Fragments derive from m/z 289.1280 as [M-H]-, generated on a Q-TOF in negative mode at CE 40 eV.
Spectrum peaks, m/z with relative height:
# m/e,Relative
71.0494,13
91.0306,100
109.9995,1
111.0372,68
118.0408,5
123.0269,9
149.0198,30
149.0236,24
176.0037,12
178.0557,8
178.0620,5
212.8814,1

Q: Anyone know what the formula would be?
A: C12H17F3N4O
Q: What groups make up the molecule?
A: urea; pyrazole; trifluoromethyl
Q: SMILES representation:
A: CCn1ncc(NC(=O)NC(C)C2CC2)c1C(F)(F)F
